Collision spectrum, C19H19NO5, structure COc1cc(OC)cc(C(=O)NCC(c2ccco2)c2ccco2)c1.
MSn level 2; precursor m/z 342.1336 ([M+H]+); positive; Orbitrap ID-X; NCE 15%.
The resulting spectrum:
93.0333,0.030 [C6H5O+]
151.0752,0.030
161.0596,1.000 [C10H9O2+]
165.0546,0.167 [C9H9O3+]
182.0811,0.774 [C9H12NO3+]
274.1073,0.096 [C15H16NO4+]
342.1315,0.174
